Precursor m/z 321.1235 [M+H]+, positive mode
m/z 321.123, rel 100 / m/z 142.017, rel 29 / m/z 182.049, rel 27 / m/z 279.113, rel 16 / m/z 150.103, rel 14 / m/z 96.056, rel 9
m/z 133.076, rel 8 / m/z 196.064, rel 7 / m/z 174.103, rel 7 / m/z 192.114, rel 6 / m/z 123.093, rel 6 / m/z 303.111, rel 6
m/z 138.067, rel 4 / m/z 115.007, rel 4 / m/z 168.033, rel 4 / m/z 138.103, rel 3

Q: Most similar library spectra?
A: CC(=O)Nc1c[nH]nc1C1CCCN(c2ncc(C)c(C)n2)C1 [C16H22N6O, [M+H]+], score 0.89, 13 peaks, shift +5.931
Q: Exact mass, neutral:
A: 320.1152
Q: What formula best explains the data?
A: C14H17ClN6O
Q: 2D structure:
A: CC(=O)Nc1c[nH]nc1C1CCCN(c2ncc(Cl)cn2)C1
Q: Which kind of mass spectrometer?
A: Bruker timsTOF Pro 2
Q: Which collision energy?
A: stepped 20/40/60 eV
Q: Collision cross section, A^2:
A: 166.4
